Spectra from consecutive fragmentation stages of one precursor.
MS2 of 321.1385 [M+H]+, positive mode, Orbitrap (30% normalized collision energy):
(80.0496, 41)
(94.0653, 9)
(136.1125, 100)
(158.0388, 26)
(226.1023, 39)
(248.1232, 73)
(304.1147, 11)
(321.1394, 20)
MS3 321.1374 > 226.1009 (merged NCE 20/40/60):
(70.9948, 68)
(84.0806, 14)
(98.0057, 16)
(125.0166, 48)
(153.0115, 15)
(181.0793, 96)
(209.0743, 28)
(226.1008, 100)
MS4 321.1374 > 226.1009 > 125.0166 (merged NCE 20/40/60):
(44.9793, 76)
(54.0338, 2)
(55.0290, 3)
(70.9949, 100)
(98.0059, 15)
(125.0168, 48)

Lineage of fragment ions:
C15H21N4O2S+ -(C5H5NO)-> C10H16N3OS+ -(C5H11NO)-> C5H5N2S+
{"formula": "C15H20N4O2S", "smiles": "CC(C)CC(C(=O)Nc1nc(CC(N)=O)cs1)n1cccc1"}
